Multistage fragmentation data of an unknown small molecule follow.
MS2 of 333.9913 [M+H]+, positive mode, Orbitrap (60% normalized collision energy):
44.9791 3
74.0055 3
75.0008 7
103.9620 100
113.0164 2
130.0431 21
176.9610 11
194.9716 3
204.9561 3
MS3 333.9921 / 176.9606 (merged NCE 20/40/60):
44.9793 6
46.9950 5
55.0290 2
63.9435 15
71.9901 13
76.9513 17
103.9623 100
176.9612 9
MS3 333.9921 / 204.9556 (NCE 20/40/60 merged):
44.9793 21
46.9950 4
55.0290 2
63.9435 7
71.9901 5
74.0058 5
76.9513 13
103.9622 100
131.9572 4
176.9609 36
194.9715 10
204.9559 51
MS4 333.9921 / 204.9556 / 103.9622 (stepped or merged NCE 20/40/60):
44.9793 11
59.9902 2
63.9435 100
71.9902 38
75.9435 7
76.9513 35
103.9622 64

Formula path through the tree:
C9H12N5OS4+, minus C5H7N3OS gives C4H5N2S3+
C9H12N5OS4+, minus C4H7N3S gives C5H5N2OS3+
Question: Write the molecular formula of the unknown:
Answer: C9H11N5OS4
Question: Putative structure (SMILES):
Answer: CCc1nnc(NC(=O)CSc2nc(SC)ns2)s1
